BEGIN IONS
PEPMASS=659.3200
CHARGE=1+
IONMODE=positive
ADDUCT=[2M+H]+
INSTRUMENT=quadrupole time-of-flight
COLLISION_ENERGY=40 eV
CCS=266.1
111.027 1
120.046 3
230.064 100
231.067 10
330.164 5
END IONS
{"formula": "C18H23N3OS", "fragments": "330.164 C18H24N3OS+, 230.064 C13H12NOS+", "smiles": "Cc1ccc(CNc2ccc(C(=O)N3CCN(C)CC3)cc2)s1"}
